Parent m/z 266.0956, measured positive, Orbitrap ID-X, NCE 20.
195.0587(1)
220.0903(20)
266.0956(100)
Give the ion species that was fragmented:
[M+H]+
Which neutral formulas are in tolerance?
C12H15N3O2S (-0.7 ppm), C11H17ClFNO3 (+0.8 ppm), C6H14F3N3O5 (-0.9 ppm); 11 CHNOPSFCl formulas within 5 ppm
Which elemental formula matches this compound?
C12H15N3O2S
Identify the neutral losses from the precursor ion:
CH2O2 (formic acid (or H2O + CO)) to 220.0903
Structural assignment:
Cc1nc(NC(C)C(=O)O)c2c(C)c(C)sc2n1
